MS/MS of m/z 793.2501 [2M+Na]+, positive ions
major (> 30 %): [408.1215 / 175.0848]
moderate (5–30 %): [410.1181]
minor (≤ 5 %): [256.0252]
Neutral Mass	385.1306
Formula	C19H20ClN5O2
Fragments	175.0848 C8H12N2NaO+
Smiles	COc1cccc(CN(C)C(=O)Nc2nn(-c3ccccc3Cl)cc2C)n1
Instrument	Bruker timsTOF Pro 2
Collision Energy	40 eV
Ccs	265.8
